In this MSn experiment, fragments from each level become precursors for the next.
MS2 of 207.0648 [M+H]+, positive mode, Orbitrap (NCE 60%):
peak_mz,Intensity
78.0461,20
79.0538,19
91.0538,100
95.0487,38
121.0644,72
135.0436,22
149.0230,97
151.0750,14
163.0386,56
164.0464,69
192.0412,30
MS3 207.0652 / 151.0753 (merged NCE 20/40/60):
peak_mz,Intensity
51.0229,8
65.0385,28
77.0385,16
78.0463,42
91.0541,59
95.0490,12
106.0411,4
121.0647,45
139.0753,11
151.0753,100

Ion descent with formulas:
C11H11O4+, minus C2O2 gives C9H11O2+
Formula: C11H10O4
Np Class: Shikimates and Phenylpropanoids; Coumarins
Smiles: COc1cc(OC)c2ccc(=O)oc2c1
Name: citropten
Reported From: Citrus medica, Toddalia asiatica, among others
